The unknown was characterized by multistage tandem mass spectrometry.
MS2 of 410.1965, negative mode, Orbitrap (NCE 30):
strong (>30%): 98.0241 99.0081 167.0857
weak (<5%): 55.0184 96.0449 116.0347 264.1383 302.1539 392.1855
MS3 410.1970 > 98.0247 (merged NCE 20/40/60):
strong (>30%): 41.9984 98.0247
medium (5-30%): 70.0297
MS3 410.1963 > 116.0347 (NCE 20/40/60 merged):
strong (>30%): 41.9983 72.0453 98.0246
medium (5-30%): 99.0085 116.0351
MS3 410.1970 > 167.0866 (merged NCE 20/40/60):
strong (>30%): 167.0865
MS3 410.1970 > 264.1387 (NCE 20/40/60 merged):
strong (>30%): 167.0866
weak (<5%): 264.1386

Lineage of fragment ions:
C24H28NO5- -(C20H24O3)-> C4H4NO2-
C24H28NO5- -(C20H22O2)-> C4H6NO3-
C24H28NO5- -(C11H17NO5)-> C13H11-
C24H28NO5- -(C6H10O4)-> C18H18NO-
adduct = [M-H]-
formula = C24H29NO5
smiles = CCOC(=O)C(C)CC(Cc1ccc(-c2ccccc2)cc1)NC(=O)CCC(=O)O
name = Sacubitril
